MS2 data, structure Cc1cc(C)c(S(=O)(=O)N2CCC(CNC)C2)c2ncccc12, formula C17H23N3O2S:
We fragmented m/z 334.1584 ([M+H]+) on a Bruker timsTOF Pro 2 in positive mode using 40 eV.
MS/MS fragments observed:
big peaks [over 30%]: 156.0818 [C11H10N+], 172.0766
mid-size peaks [5 to 30%]: 141.0579 [C10H7N+], 204.0486 [C11H10NOS+], 220.0432 [C11H10NO2S+]
small peaks [up to 5%]: 154.0666 [C11H8N+], 155.0728 [C11H9N+], 158.0963 [C11H12N+]
